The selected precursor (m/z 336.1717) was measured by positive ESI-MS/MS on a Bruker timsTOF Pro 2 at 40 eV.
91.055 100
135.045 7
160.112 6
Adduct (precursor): [M+H]+. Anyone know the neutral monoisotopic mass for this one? 335.1634. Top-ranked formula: C20H21N3O2. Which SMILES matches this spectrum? COc1ccc(-c2nc(CN(Cc3ccccc3)C3CC3)no2)cc1. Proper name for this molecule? N-benzyl-N-{[5-(4-methoxyphenyl)-1,2,4-oxadiazol-3-yl]methyl}cyclopropanamine.
